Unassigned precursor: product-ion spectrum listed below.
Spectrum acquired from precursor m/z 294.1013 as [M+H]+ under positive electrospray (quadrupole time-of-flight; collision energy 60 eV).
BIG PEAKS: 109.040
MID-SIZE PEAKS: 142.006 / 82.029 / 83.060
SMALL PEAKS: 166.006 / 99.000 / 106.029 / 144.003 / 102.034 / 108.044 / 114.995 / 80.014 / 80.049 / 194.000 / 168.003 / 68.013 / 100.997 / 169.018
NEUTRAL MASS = 293.0931
PRECURSOR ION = C14H17ClN3O2+
FRAGMENTS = 142.006 C6H5ClNO+, 109.040 C5H5N2O+, 106.029 C6H4NO+, 99.000 C5H4Cl+, 83.060 C4H7N2+
FORMULA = C14H16ClN3O2
RDBE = 8
GROUPS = amide, phenol, benzene ring, pyrazole, aryl chloride
SMILES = Cc1c(C(=O)Nc2ccc(O)c(Cl)c2)cnn1C(C)C
